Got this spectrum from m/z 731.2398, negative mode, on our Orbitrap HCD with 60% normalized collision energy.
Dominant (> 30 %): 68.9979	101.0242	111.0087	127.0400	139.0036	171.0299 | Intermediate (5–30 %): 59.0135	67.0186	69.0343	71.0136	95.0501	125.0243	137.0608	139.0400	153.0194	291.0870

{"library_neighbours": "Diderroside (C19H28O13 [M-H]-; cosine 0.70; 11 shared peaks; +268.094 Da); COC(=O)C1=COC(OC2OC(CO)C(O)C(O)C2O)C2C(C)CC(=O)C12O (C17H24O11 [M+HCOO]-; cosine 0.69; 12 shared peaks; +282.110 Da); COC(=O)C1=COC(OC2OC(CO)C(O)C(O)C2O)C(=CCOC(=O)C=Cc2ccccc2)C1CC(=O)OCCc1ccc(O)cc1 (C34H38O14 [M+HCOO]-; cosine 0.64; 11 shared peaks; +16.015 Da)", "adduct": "[M+HCOO]-", "formula": "C31H42O17", "precursor_ion": "C32H43O19-", "fragments": "139.0036 C6H3O4-; 127.0400 C6H7O3-; 111.0087 C5H3O3-; 101.0242 C4H5O3-; 68.9979 C3HO2-", "groups": "ester, phenol, alcohol, methoxy, glycoside, benzene ring", "smiles": "CC=C1C(OC2OC(COC3OC(CO)C(O)C(O)C3O)C(O)C(O)C2O)OC=C(C(=O)OC)C1CC(=O)OCCc1ccc(O)cc1", "name": "Excelside b", "main_family": "Oleaceae"}
